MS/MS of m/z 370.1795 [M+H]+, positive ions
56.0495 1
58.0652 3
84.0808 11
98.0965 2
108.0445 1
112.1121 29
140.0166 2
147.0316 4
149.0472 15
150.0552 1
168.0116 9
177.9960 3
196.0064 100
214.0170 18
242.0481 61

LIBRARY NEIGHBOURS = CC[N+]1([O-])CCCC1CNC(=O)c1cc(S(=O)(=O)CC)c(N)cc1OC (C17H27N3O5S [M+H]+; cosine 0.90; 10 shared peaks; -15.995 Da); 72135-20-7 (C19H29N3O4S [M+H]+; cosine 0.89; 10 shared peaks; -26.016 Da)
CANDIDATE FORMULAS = C17H27N3O4S (0.0 ppm), C15H21F2N7O2 (-0.7 ppm), C12H25ClF5N5 (+1.0 ppm), C20H23F4NO (+1.8 ppm), C18H28FN3S2 (+3.7 ppm); 35 CHNOPSFCl formulas within 5 ppm
FORMULA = C17H27N3O4S
CLASS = Benzene and substituted derivatives / Benzoic acids and derivatives
SMILES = CCN1CCCC1CNC(=O)c1cc(S(=O)(=O)CC)c(N)cc1OC
NAME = amisulpride
INSTRUMENT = Orbitrap ID-X
COLLISION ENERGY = NCE 60
